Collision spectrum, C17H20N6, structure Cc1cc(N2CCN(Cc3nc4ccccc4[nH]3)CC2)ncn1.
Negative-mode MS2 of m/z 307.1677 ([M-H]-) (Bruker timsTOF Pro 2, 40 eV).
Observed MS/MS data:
130.0539 100 "C8H6N2-"
108.0575 58 "C5H6N3-"
172.0876 16 "C10H10N3-"
177.1137 12 "C9H13N4-"
186.1028 7 "C11H12N3-"
307.1670 7 "C17H19N6-"
134.0697 2
143.0622 2 "C9H7N2-"
198.1030 2 "C12H12N3-"
Collision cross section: 182.2
